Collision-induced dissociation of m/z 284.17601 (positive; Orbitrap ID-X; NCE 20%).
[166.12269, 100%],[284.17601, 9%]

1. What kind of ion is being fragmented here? [M+H]+
2. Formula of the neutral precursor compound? C17H21N3O
3. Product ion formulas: 166.12269 C10H16NO+
4. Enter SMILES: c1cccc2ncn(CC3CCCN3C(=O)C3CCC3)c12
